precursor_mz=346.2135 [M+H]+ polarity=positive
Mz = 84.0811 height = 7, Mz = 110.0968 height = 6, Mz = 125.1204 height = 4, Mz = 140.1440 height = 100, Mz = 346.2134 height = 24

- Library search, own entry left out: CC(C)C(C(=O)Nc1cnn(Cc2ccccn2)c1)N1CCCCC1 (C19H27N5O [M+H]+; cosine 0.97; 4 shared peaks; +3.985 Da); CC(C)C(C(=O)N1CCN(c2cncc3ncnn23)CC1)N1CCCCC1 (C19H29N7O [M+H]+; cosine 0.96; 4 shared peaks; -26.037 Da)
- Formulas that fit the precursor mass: C19H27N3O3 (+2.8 ppm), C17H29F2N3S (+3.5 ppm), C12H24FN9O2 (+7.3 ppm); 27 CHNOPSFCl formulas within 10 ppm
- What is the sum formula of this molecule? C19H27N3O3
- Assigned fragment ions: 140.1440 C9H18N+; 125.1204 C8H15N+; 110.0968 C7H12N+; 84.0811 C5H10N+
- Structural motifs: amide, lactam, tertiary amine, benzene ring, piperidine
- Structure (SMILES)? CC1Oc2ccc(NC(=O)C(C(C)C)N3CCCCC3)cc2NC1=O
- Which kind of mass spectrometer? Bruker timsTOF Pro 2
- Collision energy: 20/40/60 eV combined
- CCS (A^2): 193.2
